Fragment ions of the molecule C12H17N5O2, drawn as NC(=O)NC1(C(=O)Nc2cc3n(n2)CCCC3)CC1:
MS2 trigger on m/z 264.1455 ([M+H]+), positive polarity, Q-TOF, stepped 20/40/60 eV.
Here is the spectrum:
96.0560  14 <C4H6N3+>
99.0557  10 <C4H7N2O+>
138.1028  100 <C7H12N3+>
176.1185  22 <C10H14N3+>
204.1140  27 <C11H14N3O+>
221.1399  48 <C11H17N4O+>
247.1191  41 <C12H15N4O2+>
264.1458  14 <C12H18N5O2+>
